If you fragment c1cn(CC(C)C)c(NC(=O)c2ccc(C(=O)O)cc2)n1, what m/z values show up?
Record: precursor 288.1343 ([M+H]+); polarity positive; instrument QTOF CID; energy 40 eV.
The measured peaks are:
strong (>30%): 149.024 214.062
medium (5-30%): 121.029 270.124 232.072
weak (<5%): 216.077
Collision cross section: 168.8
